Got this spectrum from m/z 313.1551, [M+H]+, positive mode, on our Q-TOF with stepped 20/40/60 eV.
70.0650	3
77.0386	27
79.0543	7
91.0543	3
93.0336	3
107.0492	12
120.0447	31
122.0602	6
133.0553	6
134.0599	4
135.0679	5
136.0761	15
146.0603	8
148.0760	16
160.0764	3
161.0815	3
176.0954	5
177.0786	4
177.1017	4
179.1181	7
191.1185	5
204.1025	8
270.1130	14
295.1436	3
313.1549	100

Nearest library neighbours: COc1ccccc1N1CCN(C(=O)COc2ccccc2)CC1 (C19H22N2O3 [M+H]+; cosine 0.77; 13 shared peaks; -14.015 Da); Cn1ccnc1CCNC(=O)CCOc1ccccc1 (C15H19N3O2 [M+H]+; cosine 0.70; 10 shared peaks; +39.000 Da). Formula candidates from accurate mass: C18H20N2O3 (+1.4 ppm), C15H21FN2O4 (-2.3 ppm), C15H24ClF3O (+3.4 ppm), C13H29ClN2S2 (+5.6 ppm); 37 CHNOPSFCl formulas within 10 ppm. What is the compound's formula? C18H20N2O3. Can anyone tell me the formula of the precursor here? C18H21N2O3+. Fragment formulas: 270.1130 C16H16NO3+; 204.1025 C12H14NO2+; 148.0760 C9H10NO+; 146.0603 C9H8NO+; 136.0761 C8H10NO+; 120.0447 C7H6NO+; 107.0492 C7H7O+; 77.0386 C6H5+. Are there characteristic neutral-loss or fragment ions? 77.0386 = phenyl. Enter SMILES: O=C(COc1ccccc1)N1CCN(c2ccccc2O)CC1.
